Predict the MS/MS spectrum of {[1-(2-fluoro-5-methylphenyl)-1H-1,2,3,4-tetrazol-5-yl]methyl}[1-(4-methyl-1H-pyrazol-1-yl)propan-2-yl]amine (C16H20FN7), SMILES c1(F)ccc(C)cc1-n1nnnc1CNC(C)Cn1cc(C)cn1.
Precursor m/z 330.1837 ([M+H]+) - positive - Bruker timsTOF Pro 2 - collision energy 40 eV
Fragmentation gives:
70.065 100
83.060 34
95.060 38
96.081 2
123.092 84
136.056 5
150.072 3
151.068 7
152.119 57
163.068 9
CCS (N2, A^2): 178.6
